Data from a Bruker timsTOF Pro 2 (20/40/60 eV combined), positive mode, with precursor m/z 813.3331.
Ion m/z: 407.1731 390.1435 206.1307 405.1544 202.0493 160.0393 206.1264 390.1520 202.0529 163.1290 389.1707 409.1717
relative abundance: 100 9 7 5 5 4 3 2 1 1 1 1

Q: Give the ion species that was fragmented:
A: [2M+H]+
Q: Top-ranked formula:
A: C22H22N4O4
Q: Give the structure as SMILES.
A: NC(=O)c1ccc(N2CCCC2)c(NC(=O)CCN2C(=O)c3ccccc3C2=O)c1
